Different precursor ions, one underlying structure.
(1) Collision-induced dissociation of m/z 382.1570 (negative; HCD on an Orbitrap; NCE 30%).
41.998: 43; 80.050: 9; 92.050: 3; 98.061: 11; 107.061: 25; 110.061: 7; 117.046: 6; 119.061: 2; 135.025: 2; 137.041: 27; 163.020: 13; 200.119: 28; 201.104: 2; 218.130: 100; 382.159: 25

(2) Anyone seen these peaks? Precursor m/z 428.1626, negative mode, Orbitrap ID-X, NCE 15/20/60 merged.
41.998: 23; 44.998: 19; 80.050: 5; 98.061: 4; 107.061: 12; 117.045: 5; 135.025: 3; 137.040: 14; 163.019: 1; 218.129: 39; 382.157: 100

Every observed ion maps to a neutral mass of 383.1643 from 382.1570 as [M-H]-; 383.1644 from 428.1626 as [M+HCOO]-.
FORMULA	C21H22FN3O3
FRAGMENTS	from the [M-H]- precursor, 218.130 C12H16N3O-, 200.119 C12H14N3-, 137.041 C8H6FO-, 107.061 C6H7N2-, 41.998 CNO-
SMILES	NC(=O)C1CCN(c2ccccc2NC(=O)C2Cc3cc(F)ccc3O2)CC1
